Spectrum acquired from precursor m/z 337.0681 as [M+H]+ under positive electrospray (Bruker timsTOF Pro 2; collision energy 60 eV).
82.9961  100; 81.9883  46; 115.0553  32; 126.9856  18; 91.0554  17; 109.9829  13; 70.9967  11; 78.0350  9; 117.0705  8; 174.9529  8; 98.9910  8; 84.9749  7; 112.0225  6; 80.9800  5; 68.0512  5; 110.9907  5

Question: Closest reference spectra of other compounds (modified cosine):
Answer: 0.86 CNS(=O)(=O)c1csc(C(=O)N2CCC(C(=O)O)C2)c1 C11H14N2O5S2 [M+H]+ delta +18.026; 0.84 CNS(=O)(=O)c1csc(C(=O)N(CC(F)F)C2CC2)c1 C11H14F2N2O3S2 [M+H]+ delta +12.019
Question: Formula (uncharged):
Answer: C15H16N2O3S2
Question: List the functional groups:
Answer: amide; sulfonamide; benzene ring; thiophene
Question: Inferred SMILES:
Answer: C1(NC(=O)c2cc(S(=O)(=O)NC)cs2)(c2ccccc2)CC1
